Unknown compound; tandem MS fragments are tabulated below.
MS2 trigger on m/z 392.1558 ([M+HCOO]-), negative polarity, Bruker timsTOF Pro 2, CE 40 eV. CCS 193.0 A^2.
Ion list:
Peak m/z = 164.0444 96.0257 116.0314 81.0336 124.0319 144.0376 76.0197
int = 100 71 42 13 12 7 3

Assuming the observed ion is [M+HCOO]-, M is 392.1558 - 44.9982 = 347.1576 Da.
Accurate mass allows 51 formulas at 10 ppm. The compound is C14H20F3N5O2 (+2.0 ppm, 6 rings plus double bonds).
Fragment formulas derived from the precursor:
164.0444 C5H5F3N3-, loss of C10H16N2O4
144.0376 C5H4F2N3-, loss of C10H17FN2O4
124.0319 C5H3FN3-, loss of C10H18F2N2O4
116.0314 C5H4F2N-, loss of C10H17FN4O4
81.0336 C5H5O-, loss of C10H16F3N5O3
Matched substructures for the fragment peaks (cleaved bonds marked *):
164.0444 *Nc1ccn(CC(F)(F)F)n1
This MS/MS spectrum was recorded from CC(C)(NC(=O)Nc1ccn(CC(F)(F)F)n1)C(=O)N1CCCC1, which has the formula C14H20F3N5O2.
